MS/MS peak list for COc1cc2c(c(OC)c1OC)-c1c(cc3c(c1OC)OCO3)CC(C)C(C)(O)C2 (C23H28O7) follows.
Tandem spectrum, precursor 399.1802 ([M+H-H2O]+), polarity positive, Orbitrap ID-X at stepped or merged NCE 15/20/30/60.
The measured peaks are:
strong (>30%): 399.180
medium (5-30%): 285.076 299.091 315.086 330.109 337.143 343.117 357.133 368.161 369.169
weak (<5%): 255.065 284.068 295.133 300.062 323.127 331.118
